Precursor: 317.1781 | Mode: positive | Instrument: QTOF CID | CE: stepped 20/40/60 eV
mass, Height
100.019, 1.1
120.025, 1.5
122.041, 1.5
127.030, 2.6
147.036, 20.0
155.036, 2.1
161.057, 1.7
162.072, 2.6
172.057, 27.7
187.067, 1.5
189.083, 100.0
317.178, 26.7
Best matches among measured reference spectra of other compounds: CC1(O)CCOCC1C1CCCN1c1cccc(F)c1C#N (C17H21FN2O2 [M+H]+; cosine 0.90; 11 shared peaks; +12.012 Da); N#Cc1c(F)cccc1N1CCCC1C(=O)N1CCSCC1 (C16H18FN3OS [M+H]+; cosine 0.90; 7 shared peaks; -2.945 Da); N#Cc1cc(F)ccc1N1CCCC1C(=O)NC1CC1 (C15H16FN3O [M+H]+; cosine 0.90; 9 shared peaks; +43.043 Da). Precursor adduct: [M+H]+. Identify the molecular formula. C17H21FN4O. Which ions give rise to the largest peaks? 189.083 C11H10FN2+; 172.057 C11H7FN+; 147.036 C8H4FN2+. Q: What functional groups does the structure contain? amide; tertiary amine; aniline nitrogen; nitrile; benzene ring; piperazine; pyrrolidine. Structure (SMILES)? Fc1cccc(N2CCCC2C(=O)N2CCN(C)CC2)c1C#N. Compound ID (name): 2-fluoro-6-[2-(4-methylpiperazine-1-carbonyl)pyrrolidin-1-yl]benzonitrile.
